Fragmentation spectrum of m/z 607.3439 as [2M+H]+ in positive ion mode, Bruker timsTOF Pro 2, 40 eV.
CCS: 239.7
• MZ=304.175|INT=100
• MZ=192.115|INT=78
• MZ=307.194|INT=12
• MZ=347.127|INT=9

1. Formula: C15H21N5O2
2. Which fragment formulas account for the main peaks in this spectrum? 304.175 C15H22N5O2+
3. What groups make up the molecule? amide, pyrazole
4. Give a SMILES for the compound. CCn1cc(OC2CCCC2NC(=O)c2cn[nH]c2C)cn1
